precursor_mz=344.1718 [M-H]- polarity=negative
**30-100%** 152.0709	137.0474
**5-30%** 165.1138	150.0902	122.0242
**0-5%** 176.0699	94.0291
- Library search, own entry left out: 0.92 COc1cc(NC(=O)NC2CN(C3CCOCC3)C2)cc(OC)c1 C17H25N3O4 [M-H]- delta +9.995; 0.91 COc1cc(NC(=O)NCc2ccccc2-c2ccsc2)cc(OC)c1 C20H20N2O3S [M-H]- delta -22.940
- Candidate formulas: C12H23F4N5O2 (+0.8 ppm), C15H25F2N5S (-2.3 ppm), C17H23N5O3 (-2.9 ppm), C16H31Cl2F2N (-3.1 ppm); 19 CHNOPSFCl formulas within 5 ppm
- From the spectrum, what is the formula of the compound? C17H23N5O3
- Identify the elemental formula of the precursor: C17H22N5O3-
- DBE: 9
- 2D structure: COc1cc(NC(=O)Nc2c(C)nc(N(C)C)nc2C)cc(OC)c1
- Instrument: Orbitrap ID-X
- Which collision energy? NCE 60%
